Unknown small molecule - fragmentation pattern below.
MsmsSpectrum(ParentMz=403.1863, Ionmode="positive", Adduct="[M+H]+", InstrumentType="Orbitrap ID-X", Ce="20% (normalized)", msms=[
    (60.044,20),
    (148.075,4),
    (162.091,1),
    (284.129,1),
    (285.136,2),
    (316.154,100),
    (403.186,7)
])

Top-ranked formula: C21H26N2O6
Molecular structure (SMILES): COc1ccc(C=Cc2cc(OC)c(OC)c(OC)c2)cc1NC(=O)C(N)CO
Any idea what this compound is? Ombrabulin
